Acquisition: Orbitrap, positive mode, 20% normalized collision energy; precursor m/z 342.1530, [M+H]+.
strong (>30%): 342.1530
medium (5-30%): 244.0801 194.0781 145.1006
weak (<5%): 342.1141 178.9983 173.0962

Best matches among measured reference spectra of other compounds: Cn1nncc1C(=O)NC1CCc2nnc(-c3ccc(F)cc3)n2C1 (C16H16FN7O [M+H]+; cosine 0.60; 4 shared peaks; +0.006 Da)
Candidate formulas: C15H26F3NS2 (-0.4 ppm), C15H18F3N5O (-1.8 ppm), C10H24N5O6P (-2.0 ppm), C12H27N3O4S2 (+4.2 ppm); 20 CHNOPSFCl formulas within 5 ppm
Assigned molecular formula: C15H18F3N5O
Proposed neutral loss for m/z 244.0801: C6H10O
How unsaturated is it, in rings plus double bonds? 8
Functional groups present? piperidine; trifluoromethyl
Can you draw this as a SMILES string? Cc1c(N2CCC3(CCO3)CC2)nn2c(C(F)(F)F)nnc2c1C
